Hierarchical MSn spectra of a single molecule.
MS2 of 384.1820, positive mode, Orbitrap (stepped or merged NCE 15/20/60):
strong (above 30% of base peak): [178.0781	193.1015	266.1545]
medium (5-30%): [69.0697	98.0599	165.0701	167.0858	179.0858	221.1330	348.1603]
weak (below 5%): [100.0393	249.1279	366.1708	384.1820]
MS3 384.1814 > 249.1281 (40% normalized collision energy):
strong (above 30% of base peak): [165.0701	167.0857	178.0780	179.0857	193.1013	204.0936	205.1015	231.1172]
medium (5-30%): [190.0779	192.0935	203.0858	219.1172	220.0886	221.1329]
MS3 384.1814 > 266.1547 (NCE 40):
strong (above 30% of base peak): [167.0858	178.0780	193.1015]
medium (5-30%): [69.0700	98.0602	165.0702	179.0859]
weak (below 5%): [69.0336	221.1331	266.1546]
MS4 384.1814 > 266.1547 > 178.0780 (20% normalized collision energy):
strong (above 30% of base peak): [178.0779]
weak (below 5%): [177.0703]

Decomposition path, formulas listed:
C22H26NO5+ -(C4H9NO4)-> C18H17O+
C22H26NO5+ -(C4H6O4)-> C18H20NO+ -(C4H10NO)-> C14H10+
How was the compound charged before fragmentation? [M+H]+. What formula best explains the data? C22H25NO5. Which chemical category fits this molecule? Benzene and substituted derivatives / Biphenyls and derivatives. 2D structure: C(=O)(O)CCC(=O)NC(Cc1ccc(-c2ccccc2)cc1)CC(C)C(=O)O. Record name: Sacubitrilat.
